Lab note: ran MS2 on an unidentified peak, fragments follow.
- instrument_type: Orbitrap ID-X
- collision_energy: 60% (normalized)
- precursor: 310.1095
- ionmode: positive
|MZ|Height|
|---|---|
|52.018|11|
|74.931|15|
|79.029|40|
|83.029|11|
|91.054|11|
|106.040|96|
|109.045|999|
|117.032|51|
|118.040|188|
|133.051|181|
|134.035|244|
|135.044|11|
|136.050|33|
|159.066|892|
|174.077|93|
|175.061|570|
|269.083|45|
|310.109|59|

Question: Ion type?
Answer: [M+H]+
Question: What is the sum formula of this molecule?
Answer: C16H12FN5O
Question: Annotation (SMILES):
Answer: Cc1nnc2ccc(-c3noc(Cc4ccc(F)cc4)n3)cn12
Question: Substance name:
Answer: 5-[(4-FLUOROPHENYL)METHYL]-3-{3-METHYL-[1,2,4]TRIAZOLO[4,3-A]PYRIDIN-6-YL}-1,2,4-OXADIAZOLE
